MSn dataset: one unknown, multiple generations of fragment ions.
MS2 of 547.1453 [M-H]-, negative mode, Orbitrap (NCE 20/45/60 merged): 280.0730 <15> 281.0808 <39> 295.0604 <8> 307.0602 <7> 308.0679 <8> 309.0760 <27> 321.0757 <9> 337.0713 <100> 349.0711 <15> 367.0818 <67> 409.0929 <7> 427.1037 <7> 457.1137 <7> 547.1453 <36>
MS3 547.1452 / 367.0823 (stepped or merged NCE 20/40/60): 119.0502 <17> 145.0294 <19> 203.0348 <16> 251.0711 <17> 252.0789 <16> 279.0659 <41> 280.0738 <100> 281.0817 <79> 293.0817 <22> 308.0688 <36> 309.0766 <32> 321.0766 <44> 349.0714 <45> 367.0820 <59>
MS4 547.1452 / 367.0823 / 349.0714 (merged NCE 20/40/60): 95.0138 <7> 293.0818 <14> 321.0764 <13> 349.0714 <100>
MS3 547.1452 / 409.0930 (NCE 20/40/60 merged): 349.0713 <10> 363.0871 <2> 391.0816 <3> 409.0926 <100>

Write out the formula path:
C26H27O13-, minus C6H12O6 gives C20H15O7-, minus H2O gives C20H13O6-
C26H27O13-, minus C4H10O5 gives C22H17O8-
Top-ranked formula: C26H28O13. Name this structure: Chrysin 6-C-arabinoside 8-C-glucoside. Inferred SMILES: C1(O)COC(c2c(O)c(C3OC(CO)C(O)C(O)C3O)c3oc(-c4ccccc4)cc(=O)c3c2O)C(O)C1O. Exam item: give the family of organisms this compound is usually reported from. Lamiaceae.
